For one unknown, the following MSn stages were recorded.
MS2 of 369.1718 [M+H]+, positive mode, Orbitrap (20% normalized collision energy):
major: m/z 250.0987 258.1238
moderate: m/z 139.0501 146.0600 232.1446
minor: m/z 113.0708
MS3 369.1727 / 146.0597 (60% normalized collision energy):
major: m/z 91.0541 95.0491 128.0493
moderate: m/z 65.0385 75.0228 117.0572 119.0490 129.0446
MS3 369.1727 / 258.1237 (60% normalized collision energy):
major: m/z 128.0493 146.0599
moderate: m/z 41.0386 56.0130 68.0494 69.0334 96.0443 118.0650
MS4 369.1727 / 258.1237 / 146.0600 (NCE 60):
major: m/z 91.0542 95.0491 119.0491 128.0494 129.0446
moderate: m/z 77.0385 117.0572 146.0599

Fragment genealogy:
C20H22FN4O2+, minus C11H14FN3O gives C9H8NO+
C20H22FN4O2+, minus C6H6FN gives C14H16N3O2+, minus C5H8N2O gives C9H8NO+
{"formula": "C20H21FN4O2", "smiles": "O=C(Nc1ccc(F)cc1)NC1CCN(C(=O)N2CCc3ccccc32)C1"}
